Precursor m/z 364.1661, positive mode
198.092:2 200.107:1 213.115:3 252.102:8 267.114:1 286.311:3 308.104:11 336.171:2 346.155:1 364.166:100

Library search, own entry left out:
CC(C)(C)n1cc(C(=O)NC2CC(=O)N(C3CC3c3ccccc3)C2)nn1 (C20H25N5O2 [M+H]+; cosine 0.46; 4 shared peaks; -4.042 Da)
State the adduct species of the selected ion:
[M+H]+
Candidate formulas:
C10H26FN5O6S (+0.1 ppm), C21H21N3O3 (+1.5 ppm), C9H21F4N9S (+3.2 ppm); 35 CHNOPSFCl formulas within 5 ppm
Anyone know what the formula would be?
C21H21N3O3
Inferred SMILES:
CC1(C)C=CN2C(=O)C3=CCCN3C(=O)C2CC12Nc1ccccc1C2=O
Library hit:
Austamide
Which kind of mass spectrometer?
Orbitrap ID-X
Energy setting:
20% (normalized)
